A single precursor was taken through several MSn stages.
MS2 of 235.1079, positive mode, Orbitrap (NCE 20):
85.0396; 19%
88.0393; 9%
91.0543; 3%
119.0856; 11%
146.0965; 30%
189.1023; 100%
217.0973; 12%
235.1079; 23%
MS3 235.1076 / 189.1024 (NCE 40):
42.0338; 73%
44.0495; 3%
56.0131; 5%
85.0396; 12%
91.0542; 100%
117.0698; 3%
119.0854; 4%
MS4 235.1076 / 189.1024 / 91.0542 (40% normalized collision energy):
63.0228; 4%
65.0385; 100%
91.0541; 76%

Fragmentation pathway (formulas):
C12H15N2O3+, minus CH2O2 gives C11H13N2O+, minus C4H6N2O gives C7H7+
Question: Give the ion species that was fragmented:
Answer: [M+H]+
Question: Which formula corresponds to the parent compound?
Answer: C12H14N2O3
Question: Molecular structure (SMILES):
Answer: O=C(O)CN1CCC(c2ccccc2)NC1=O
Question: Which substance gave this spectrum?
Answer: 2-(2-oxo-4-phenyl-1,3-diazinan-1-yl)acetic acid
